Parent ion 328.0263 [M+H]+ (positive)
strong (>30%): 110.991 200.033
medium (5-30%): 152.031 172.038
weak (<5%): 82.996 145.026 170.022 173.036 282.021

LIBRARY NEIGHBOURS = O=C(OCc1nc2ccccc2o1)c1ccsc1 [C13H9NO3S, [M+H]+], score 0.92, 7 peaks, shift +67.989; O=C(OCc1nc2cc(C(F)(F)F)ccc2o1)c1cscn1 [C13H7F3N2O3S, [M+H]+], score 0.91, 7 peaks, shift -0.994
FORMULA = C14H8F3NO3S
FRAGMENTS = 200.033 C9H5F3NO+, 172.038 C8H5F3N+, 170.022 C8H3F3N+
SMILES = O=C(OCc1nc2cc(C(F)(F)F)ccc2o1)c1ccsc1
INSTRUMENT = Bruker timsTOF Pro 2
COLLISION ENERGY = 40 eV
